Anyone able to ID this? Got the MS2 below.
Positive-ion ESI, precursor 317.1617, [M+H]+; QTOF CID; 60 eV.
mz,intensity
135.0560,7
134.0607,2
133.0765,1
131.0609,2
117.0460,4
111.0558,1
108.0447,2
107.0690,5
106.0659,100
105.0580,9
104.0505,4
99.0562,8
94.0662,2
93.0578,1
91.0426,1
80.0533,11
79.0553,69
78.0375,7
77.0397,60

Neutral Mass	316.1535
Precursor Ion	C16H21N4O3+
Fragments	135.0560 C7H7N2O+; 117.0460 C7H5N2+; 106.0659 C7H8N+; 105.0580 C7H7N+; 104.0505 C7H6N+; 99.0562 C4H7N2O+; 77.0397 C6H5+
Formula	C16H20N4O3
Rdbe	9
Groups	amide, pyrazole
Name	3-cyclopropyl-N-[(3S,4S)-4-[(1-methyl-1H-pyrazol-4-yl)oxy]oxolan-3-yl]-1H-pyrrole-2-carboxamide
Smiles	Cn1cc(OC2COCC2NC(=O)c2[nH]ccc2C2CC2)cn1
